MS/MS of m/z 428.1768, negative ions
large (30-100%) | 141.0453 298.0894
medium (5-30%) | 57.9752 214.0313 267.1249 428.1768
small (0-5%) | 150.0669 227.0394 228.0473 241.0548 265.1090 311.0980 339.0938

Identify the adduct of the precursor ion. [M-H]-
What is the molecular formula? C21H27N5O3S
What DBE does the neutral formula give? 11
What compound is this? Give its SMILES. COCCCNC(=O)CSc1nnc(-c2c[nH]c3ccccc23)n1CC1CCCO1
Instrument: Orbitrap ID-X
Which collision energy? NCE 20/30/60 merged
